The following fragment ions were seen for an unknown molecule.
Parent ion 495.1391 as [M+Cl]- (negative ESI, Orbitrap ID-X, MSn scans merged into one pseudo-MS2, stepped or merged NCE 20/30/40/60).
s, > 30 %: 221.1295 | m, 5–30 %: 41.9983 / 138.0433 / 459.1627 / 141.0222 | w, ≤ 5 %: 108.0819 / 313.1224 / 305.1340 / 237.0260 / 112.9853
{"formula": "C23H29ClN4O2S", "groups": "amide, pyridine, thiophene, aryl chloride", "smiles": "Cc1ncc(Cl)cc1NCc1ccc(C(=O)NC(CC2CCCC2)C(=O)NC2CC2)s1"}
